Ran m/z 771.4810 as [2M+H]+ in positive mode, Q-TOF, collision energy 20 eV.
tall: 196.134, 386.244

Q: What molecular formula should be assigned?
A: C22H31N3O3
Q: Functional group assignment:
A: amide, lactam, benzene ring
Q: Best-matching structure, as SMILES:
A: CC(C)CC(C(=O)Nc1cccc(CN2CCCC2=O)c1)N1CCCCC1=O
